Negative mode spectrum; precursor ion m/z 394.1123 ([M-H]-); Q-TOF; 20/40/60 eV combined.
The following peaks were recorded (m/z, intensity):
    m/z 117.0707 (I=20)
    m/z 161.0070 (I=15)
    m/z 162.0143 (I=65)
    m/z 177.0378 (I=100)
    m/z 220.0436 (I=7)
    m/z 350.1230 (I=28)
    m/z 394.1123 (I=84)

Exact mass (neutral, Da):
395.1191
Composition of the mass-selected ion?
C22H20NO4S-
Main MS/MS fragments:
350.1230 C21H20NO2S-; 177.0378 C10H9OS-; 162.0143 C9H6OS-
What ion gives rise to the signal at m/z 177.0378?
C10H9OS-
NEUTRAL_LOSSES:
CO2 (carbon dioxide) to 350.1230
Write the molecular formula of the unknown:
C22H21NO4S
What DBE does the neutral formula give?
13
Functional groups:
carboxylic acid; amide; methoxy; benzene ring; pyrrolidine; thiophene
In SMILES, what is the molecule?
COc1ccc2sc(C(=O)N3CC(C(=O)O)C(c4ccccc4)C3)c(C)c2c1
